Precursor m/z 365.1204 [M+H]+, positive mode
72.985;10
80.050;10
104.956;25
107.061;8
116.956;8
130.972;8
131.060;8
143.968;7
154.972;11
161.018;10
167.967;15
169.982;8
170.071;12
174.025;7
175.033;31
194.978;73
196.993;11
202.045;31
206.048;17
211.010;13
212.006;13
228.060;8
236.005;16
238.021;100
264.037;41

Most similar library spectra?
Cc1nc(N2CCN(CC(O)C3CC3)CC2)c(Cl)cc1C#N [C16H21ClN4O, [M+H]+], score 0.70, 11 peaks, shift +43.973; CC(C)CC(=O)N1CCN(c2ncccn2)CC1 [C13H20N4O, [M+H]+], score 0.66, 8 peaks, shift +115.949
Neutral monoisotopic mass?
364.1125
Possible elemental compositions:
C17H21ClN4OS (+1.8 ppm), C13H26ClFO6S (+2.4 ppm), C15H25O6PS (+6.0 ppm), C17H17F5O3 (+9.2 ppm), C11H20N6O6S (-9.3 ppm); 121 CHNOPSFCl formulas within 10 ppm
Which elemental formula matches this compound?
C17H21ClN4OS
Compound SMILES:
OC1CCCC1N1CCN(c2ccc(-c3ccc(Cl)s3)nn2)CC1
MS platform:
Bruker timsTOF Pro 2
Energy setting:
60 eV
Collision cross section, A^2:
189.8
